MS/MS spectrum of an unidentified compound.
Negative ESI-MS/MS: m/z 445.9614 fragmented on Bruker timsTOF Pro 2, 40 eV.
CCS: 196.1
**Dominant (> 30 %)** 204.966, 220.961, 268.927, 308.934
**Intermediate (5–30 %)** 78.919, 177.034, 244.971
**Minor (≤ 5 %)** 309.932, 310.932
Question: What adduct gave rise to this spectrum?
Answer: [M-H]-
Question: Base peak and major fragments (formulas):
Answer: 268.927 C10H6BrO2S-, 204.966 C10H6Br-, 78.919 Br-
Question: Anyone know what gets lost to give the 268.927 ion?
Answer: C8H4FN3O
Question: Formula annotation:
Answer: C18H11BrFN3O3S
Question: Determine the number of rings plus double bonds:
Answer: 14
Question: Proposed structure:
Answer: O=S(=O)(Nc1nnc(-c2ccc(F)cc2)o1)c1ccc2cc(Br)ccc2c1
